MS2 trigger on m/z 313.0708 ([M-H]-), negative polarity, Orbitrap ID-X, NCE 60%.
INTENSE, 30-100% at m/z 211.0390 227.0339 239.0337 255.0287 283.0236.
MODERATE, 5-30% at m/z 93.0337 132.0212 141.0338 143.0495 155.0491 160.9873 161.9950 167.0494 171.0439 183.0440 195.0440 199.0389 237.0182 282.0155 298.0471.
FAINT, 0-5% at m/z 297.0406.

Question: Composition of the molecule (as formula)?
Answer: C17H14O6
Question: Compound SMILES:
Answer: c1(OC)c(O)cc2occ(-c3ccc(OC)cc3)c(=O)c2c1O
Question: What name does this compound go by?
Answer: Irisolidone
Question: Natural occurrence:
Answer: Pueraria montana, Iris tingitana, Wisteria brachybotrys, among others
